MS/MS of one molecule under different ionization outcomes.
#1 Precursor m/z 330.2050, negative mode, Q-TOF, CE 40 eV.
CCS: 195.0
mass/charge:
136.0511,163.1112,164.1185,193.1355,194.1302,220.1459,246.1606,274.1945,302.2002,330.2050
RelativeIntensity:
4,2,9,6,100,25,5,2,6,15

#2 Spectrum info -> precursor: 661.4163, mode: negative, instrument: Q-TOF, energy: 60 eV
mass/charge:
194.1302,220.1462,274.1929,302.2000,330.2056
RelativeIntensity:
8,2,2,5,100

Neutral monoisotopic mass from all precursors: 331.2123 from 330.2050 as [M-H]-; 331.2118 from 661.4163 as [2M-H]-.
Give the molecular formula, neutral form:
C16H25N7O
Major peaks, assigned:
from the [M-H]- precursor, 246.1606 C14H20N3O-, 220.1459 C12H18N3O-, 194.1302 C10H16N3O-, 193.1355 C11H17N2O-, 164.1185 C9H14N3-
Propose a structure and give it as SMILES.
n1nnc(CC2CCN(c3cc(COC)nc(C(C)(C)C)n3)C2)[nH]1
